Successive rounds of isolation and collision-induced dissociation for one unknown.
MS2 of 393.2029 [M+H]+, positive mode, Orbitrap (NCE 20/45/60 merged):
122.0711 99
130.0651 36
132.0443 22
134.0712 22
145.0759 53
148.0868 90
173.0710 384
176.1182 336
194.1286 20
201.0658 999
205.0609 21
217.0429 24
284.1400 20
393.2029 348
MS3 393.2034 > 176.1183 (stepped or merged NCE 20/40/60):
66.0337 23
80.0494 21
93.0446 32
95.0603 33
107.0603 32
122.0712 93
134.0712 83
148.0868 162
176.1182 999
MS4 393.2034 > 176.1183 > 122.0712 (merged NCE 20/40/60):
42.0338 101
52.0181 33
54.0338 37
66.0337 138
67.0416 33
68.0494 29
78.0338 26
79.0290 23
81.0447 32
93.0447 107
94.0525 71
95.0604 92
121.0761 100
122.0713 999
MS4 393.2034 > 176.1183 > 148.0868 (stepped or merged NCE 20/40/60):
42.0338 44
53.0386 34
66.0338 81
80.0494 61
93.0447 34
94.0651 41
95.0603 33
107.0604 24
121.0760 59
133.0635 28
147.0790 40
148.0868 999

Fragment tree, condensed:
C21H25N6O2+ -(C11H11N3O2)-> C10H14N3+ -(C4H6)-> C6H8N3+
C21H25N6O2+ -(C11H11N3O2)-> C10H14N3+ -(C2H4)-> C8H10N3+
Formula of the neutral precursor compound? C21H24N6O2
Any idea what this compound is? 4-(5-methyl-2-oxo-2,3-dihydro-1H-imidazol-1-yl)-N-[1-(6-methylpyridazin-3-yl)piperidin-3-yl]benzamide
Predicted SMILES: Cc1ccc(N2CCCC(NC(=O)c3ccc(-n4c(C)c[nH]c4=O)cc3)C2)nn1
